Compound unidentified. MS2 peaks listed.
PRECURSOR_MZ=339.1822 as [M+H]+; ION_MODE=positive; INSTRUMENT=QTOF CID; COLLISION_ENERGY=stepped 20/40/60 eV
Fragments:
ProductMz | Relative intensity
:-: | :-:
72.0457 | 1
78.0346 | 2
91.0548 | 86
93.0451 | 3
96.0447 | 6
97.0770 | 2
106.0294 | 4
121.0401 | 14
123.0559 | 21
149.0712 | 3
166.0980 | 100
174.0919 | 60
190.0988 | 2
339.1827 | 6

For [M+H]+ the neutral molecule weighs 339.1822 - 1.0073 = 338.1749.
The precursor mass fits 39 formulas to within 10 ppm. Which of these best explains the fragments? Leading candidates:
C16H23FN4O3 -1.5 ppm, 98%
C10H24FN8O2P +1.6 ppm, 92%
C19H22N4O2 +1.9 ppm, 98%
C12H19FN10O +6.5 ppm, 98%
C16H26N4O2S -8.1 ppm, 98%
Parsimony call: C19H22N4O2 (+1.9 ppm, RDBE 11) beats C16H23FN4O3, which covers the fragments equally but needs more heteroatom kinds.
Explaining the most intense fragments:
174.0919 C11H12NO+, loss of C8H11N3O
166.0980 C8H12N3O+, loss of C11H11NO
123.0559 C6H7N2O+, loss of C13H16N2O
121.0401 C6H5N2O+, loss of C13H18N2O
91.0548 C7H7+, loss of C12H16N4O2; benzyl/tropylium
Which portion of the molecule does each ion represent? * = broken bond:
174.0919 *C1CC(=O)N(Cc2ccccc2)C1
166.0980 *Nc1ccc(C(=O)N(C)C)cn1
123.0559 *Nc1ccc(C(*)=O)cn1
121.0401 *Nc1ccc(C(*)=O)cn1
Note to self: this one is CN(C)C(=O)c1ccc(NC2CC(=O)N(Cc3ccccc3)C2)nc1, C19H22N4O2.
